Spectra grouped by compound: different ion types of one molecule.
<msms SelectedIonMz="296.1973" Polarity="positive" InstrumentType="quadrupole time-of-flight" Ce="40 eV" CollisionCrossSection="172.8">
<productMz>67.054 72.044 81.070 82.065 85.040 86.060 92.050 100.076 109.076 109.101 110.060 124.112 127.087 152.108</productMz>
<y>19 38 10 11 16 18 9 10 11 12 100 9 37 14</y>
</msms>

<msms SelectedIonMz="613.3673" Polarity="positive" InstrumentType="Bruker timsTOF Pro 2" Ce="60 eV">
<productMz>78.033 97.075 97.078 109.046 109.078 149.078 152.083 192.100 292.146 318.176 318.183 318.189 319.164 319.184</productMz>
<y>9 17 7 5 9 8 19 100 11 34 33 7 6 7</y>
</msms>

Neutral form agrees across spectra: 295.1900 from 296.1973 as [M+H]+; 295.1890 from 613.3673 as [2M+Na]+.
Determine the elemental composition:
C15H25N3O3
Which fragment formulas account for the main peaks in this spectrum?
from the [M+H]+ precursor, 127.087 C6H11N2O+; 110.060 C6H8NO+; 86.060 C4H8NO+; 72.044 C3H6NO+; 67.054 C5H7+
What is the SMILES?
CCc1noc(C)c1NC(=O)NCCCC1CCCCO1
